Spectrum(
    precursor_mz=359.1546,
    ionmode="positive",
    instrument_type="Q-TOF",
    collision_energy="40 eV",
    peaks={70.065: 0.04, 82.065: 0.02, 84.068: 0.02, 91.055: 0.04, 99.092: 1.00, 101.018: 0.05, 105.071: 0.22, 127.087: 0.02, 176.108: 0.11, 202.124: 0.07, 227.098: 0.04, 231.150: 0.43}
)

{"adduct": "[M+H]+", "formula": "C18H22N4O2S", "smiles": "O=C(CN1CCN(C(=O)CCc2ccccc2)CC1)Nc1nccs1"}
